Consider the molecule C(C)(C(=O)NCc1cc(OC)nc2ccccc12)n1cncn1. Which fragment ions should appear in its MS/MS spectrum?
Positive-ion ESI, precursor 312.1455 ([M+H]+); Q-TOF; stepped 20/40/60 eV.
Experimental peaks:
**over 30%** 172.074; 312.147
**5 to 30%** 128.051; 130.066; 144.078; 187.088; 243.114
CCS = 171.2
